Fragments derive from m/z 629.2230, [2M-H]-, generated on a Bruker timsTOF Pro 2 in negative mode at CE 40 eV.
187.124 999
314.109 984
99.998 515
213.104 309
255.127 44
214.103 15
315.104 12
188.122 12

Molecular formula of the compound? C15H17N5OS
What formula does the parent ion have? C30H33N10O2S2-
Determine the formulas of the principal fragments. 314.109 C15H16N5OS-, 213.104 C13H13N2O-, 187.124 C12H15N2-, 99.998 C2H2N3S-
Inferred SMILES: CCc1cccc2c(CCNC(=O)Nc3nncs3)c[nH]c12
